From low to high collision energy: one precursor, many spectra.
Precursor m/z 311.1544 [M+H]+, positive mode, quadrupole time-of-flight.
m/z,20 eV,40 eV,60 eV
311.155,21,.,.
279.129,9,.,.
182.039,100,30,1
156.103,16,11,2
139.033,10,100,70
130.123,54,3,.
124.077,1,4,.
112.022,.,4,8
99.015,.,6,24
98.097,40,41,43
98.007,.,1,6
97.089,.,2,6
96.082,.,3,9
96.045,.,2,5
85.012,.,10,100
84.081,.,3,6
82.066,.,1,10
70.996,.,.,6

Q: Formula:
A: C14H22N4O2S
Q: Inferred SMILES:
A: N(Cc1nnc(C2CC2)s1)C(=O)N1CCCC(C)(OC)C1
